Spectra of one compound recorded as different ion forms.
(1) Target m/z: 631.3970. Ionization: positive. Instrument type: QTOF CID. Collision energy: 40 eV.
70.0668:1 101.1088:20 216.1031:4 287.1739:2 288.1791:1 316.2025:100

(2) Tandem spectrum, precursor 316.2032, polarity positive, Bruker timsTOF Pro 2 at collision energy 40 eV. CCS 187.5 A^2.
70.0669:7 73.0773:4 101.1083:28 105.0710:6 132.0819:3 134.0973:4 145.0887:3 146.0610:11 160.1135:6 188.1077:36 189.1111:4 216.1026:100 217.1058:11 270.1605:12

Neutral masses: 315.1949 from 631.3970 as [2M+H]+; 315.1959 from 316.2032 as [M+H]+.
Formula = C18H25N3O2
Fragments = from the [M+H]+ precursor, 270.1605 C16H20N3O+; 216.1026 C13H14NO2+; 188.1077 C12H14NO+; 146.0610 C9H8NO+; 101.1083 C5H13N2+
Smiles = Cc1ccc(N2CCC(C(=O)N(C)C3CCNC3)C2=O)cc1C
